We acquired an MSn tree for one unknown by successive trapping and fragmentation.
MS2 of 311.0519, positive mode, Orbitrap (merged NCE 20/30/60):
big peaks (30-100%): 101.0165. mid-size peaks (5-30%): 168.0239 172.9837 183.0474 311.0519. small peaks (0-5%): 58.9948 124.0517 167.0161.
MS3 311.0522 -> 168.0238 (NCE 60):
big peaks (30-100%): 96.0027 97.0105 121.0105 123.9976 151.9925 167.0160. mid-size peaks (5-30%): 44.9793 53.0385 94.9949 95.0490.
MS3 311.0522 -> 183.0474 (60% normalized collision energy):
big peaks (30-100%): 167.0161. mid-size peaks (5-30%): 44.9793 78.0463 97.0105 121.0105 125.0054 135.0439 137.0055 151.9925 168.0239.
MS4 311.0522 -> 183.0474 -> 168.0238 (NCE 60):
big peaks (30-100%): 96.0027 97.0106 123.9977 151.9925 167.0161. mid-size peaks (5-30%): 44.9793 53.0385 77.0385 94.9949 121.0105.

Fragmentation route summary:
C13H15N2O3S2+ -(C5H7N2OS)-> C8H8O2S+
C13H15N2O3S2+ -(C4H4N2OS)-> C9H11O2S+ -(CH3)-> C8H8O2S+
Q: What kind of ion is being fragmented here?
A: [M+H]+
Q: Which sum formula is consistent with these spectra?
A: C13H14N2O3S2
Q: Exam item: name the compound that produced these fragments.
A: 2-[(2,3-dimethoxyphenyl)sulfanyl]-N-(1,3-thiazol-2-yl)acetamide
Q: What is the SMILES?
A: c1(OC)c(OC)cccc1SCC(=O)Nc1nccs1
